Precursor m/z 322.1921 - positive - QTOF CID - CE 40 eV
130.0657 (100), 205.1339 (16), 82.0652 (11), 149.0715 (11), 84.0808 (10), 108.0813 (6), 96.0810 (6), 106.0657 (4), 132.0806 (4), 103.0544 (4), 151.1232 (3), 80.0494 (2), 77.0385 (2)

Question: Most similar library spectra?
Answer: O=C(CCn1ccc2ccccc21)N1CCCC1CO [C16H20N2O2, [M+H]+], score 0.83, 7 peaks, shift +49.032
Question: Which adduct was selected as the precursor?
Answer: [M+H]+
Question: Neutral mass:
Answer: 321.1841
Question: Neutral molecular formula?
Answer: C20H23N3O
Question: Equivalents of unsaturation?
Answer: 11
Question: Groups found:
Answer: amide, benzene ring, indole, piperidine
Question: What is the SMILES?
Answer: O=C(CCn1ccc2ccccc21)N1CCC(n2cccc2)CC1
